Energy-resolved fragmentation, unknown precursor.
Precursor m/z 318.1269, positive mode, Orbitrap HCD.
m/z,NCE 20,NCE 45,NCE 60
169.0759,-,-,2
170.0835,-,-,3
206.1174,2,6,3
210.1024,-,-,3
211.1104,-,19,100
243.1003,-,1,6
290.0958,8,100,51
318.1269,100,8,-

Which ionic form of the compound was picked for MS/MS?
[M+H]+
Main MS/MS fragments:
290.0958 C14H16N3O2S+
What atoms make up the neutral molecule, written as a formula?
C16H19N3O2S
Structure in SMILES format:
Cc1nc(Nc2ccc(S(C)(=O)=O)cc2)cc(C2CCC2)n1
